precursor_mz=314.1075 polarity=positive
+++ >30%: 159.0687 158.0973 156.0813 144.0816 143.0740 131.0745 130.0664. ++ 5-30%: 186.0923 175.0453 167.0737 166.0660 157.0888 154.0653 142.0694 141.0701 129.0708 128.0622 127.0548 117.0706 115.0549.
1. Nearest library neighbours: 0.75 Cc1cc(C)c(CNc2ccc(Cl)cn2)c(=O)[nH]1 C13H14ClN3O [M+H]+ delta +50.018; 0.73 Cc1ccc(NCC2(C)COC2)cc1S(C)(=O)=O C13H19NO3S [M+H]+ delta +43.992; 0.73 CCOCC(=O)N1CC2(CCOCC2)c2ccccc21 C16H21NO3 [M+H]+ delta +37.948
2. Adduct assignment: [M+H]+
3. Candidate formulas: C15H15N5OS (+1.6 ppm), C12H22ClFNO3P (-2.4 ppm), C14H19NO5S (+5.8 ppm), C9H17ClF5N3O (+7.0 ppm), C8H20N5O4PS (+9.1 ppm); 45 CHNOPSFCl formulas within 10 ppm
4. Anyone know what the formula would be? C15H15N5OS
5. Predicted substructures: amide, benzene ring, thiazole
6. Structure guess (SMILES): O=C(Cn1cncn1)Nc1nc2c3c(ccc2s1)CCCC3
7. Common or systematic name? N-{6H,7H,8H,9H-naphtho[1,2-d][1,3]thiazol-2-yl}-2-(1H-1,2,4-triazol-1-yl)acetamide
8. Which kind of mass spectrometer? Bruker timsTOF Pro 2
9. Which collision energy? 60 eV
10. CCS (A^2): 169.1
